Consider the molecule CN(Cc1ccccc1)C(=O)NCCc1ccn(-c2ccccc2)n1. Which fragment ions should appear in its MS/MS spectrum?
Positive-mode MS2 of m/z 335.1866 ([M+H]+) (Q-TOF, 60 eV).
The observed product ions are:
{"mz_values": [77.039,91.055,118.066,130.066,143.072,144.081,171.092],
 "intensity_values": [8,100,7,7,5,8,20]}
Ion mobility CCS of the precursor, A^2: 180.3
